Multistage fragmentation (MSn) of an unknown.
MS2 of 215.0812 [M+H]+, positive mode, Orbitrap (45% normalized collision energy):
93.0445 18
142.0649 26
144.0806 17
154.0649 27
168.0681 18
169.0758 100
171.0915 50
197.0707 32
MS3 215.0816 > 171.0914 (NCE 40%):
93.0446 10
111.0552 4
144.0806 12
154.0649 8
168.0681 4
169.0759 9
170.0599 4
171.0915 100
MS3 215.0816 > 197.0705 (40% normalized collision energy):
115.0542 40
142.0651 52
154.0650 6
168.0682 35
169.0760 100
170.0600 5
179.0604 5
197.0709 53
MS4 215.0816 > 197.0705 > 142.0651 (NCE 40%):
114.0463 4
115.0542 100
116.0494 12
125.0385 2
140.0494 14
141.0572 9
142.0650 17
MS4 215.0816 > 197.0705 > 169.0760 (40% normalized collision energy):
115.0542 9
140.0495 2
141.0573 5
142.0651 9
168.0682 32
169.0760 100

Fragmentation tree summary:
C12H11N2O2+ -(CO2)-> C11H11N2+
C12H11N2O2+ -(H2O)-> C12H9N2O+ -(C2HNO)-> C10H8N+
C12H11N2O2+ -(H2O)-> C12H9N2O+ -(CO)-> C11H9N2+
So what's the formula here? C12H10N2O2
Compound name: 3-amino-2-phenylpyridine-4-carboxylic acid
Identify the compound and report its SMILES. Nc1c(C(=O)O)ccnc1-c1ccccc1
